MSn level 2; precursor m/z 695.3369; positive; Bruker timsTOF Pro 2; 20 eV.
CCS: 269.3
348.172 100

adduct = [2M+H]+
neutral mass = 347.1645
formula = C18H22FN3O3
fragments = 348.172 C18H23FN3O3+
